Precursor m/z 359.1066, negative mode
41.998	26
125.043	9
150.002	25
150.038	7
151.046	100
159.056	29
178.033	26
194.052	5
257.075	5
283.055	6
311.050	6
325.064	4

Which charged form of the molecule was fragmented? [M-H]-
Based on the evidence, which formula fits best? C18H20N2O4S
Annotate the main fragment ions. 178.033 C9H8NOS-, 151.046 C8H9NS-, 41.998 CNO-
Compound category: Benzene and substituted derivatives / Methoxybenzenes
Which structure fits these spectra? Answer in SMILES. COc1ccc(C(=O)Nc2sc3c(c2C(N)=O)CCCC3)cc1OC
Instrument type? Orbitrap ID-X
Energy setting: 60% (normalized)
